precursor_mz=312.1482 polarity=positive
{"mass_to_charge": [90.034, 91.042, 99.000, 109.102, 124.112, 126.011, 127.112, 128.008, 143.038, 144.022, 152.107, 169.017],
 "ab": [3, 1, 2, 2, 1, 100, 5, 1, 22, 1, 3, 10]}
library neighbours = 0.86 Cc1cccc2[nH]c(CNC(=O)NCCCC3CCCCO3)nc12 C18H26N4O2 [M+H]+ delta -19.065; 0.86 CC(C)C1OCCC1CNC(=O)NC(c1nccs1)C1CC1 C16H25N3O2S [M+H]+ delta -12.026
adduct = [M+H]+
neutral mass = 311.1401
candidate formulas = C15H22ClN3O2 (+2.8 ppm), C10H23Cl2N7 (+5.5 ppm), C13H26FNO2S2 (+6.5 ppm); 28 CHNOPSFCl formulas within 10 ppm
formula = C15H22ClN3O2
fragments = 169.017 C7H6ClN2O+, 143.038 C6H8ClN2+, 127.112 C8H15O+, 126.011 C6H5ClN+, 90.034 C6H4N+
smiles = O=C(NCCCC1CCCCO1)NCc1ccc(Cl)cn1
instrument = Bruker timsTOF Pro 2
collision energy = 40 eV
ccs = 173.1
